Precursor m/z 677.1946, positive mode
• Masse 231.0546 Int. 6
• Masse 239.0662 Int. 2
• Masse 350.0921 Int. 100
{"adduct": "[2M+Na]+", "formula": "C17H14FN3O3", "precursor_ion": "C34H28F2N6NaO6+", "instrument": "Bruker timsTOF Pro 2", "collision_energy": "20/40/60 eV combined", "ccs": "262.6"}
